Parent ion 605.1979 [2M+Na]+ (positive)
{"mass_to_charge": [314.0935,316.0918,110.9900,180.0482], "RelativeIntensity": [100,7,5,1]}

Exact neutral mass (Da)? 291.1041
Empirical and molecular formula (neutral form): C14H17N3O2S
Product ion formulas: 314.0935 C14H17N3NaO2S+, 110.9900 C5H3OS+
Structure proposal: CC(C)c1nc(C2CCCN2C(=O)c2ccsc2)no1
MS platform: Bruker timsTOF Pro 2
CE: 20/40/60 eV combined
Collision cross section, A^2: 242.6
